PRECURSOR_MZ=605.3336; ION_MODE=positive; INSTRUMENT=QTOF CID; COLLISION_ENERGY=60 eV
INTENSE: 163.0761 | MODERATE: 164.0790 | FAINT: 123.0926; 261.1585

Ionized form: [2M+H]+. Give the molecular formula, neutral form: C17H22N2O3. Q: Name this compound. 9-(4-methoxy-3,5-dimethylbenzoyl)-3,9-diazabicyclo[4.2.1]nonan-4-one. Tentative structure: COc1c(C)cc(C(=O)N2C3CCC2CC(=O)NC3)cc1C.
